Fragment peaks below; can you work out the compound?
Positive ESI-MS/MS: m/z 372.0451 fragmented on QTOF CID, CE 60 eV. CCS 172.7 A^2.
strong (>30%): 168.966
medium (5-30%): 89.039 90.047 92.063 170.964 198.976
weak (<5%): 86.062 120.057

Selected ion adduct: [M+H]+
Precursor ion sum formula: C15H19BrNO5+
Fragment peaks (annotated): 198.976 C8H8BrO+; 168.966 C7H6Br+; 120.057 C8H8O+; 92.063 C7H8+; 90.047 C7H6+; 89.039 C7H5+; 86.062 C4H8NO+
What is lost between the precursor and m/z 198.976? C7H11NO4
Deduce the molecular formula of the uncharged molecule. C15H18BrNO5
What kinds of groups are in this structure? carboxylic acid, amide, methoxy, benzene ring, morpholine, aryl bromide
What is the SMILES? COc1ccc(Br)cc1CC(=O)N1CCOC(CC(=O)O)C1
Name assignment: 2-{4-[2-(5-bromo-2-methoxyphenyl)acetyl]morpholin-2-yl}acetic acid
